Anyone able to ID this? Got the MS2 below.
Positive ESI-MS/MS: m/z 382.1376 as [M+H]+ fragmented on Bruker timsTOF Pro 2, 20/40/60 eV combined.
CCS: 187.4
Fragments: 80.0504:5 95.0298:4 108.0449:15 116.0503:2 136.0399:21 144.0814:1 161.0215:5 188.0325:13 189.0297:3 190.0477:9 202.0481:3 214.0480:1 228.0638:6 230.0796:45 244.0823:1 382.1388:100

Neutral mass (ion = [M+H]+): 382.1376 - 1.0073 = 381.1303 Da.
formula_candidates=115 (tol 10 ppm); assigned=C18H18F3N3O3; error=+0.8 ppm; rdbe=10
Taking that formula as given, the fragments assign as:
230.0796 C11H11F3NO+, loss of C7H8N2O2
228.0638 C11H9F3NO+, loss of C7H10N2O2
190.0477 C8H7F3NO+, loss of C10H12N2O2
188.0325 C8H5F3NO+, loss of C10H14N2O2
161.0215 C7H4F3O+, loss of C11H15N3O2
108.0449 C6H6NO+, loss of C12H13F3N2O2
Match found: C18H18F3N3O3 / O=C(NC1CCN(c2cccc(OC(F)(F)F)c2)C1)c1ncoc1C1CC1
